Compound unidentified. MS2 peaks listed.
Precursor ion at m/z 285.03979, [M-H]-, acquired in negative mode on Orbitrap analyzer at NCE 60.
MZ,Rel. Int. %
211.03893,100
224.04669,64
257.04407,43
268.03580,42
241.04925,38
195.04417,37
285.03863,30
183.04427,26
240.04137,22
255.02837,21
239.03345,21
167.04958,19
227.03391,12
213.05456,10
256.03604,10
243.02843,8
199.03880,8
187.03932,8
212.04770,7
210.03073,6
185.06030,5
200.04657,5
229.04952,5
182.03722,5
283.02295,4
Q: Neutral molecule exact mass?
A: 286.0477
Q: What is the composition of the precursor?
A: C15H9O6-
Q: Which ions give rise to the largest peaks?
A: 268.03580 C15H8O5-; 257.04407 C14H9O5-; 241.04925 C14H9O4-; 240.04137 C14H8O4-; 224.04669 C14H8O3-; 211.03893 C13H7O3-; 195.04417 C13H7O2-; 183.04427 C12H7O2-
Q: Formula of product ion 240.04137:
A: C14H8O4-
Q: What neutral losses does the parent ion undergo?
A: CO (carbon monoxide) to 257.04407
Q: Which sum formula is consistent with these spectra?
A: C15H10O6
Q: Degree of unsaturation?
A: 11
Q: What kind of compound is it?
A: Benzenoids > Anthracenes > Anthraquinones
Q: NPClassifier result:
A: Polyketides; Polycyclic aromatic polyketides
Q: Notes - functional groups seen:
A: ketone, phenol, alcohol, benzene ring
Q: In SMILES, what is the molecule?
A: O=C1c2cc(O)cc(O)c2C(=O)c2c(O)cc(CO)cc21
Q: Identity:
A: Citreorosein
